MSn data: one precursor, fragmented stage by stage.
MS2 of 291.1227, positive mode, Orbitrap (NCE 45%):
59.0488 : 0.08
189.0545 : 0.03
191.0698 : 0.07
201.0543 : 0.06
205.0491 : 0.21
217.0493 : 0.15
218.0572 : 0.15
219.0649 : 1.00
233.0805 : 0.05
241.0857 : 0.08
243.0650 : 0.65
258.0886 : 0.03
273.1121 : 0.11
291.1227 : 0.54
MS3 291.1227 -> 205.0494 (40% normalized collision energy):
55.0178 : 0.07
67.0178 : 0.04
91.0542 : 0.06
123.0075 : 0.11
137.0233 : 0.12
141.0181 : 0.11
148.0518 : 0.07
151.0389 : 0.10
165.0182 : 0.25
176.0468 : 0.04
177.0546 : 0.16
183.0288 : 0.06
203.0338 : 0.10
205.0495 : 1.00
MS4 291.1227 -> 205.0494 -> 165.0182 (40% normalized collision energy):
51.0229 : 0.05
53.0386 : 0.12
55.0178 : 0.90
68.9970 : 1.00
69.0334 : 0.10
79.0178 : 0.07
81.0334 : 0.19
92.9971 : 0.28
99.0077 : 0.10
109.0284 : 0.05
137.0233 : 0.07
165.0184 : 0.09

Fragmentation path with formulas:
C16H19O5+ -(C5H10O)-> C11H9O4+ -(C3H4)-> C8H5O4+
{"adduct": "[M+H]+", "formula": "C16H18O5", "class": "Benzopyrans", "smiles": "COc1c2c(cc3oc(C)cc(=O)c13)OC(C(C)(C)O)C2", "name": "5-O-Methylvisamminol"}
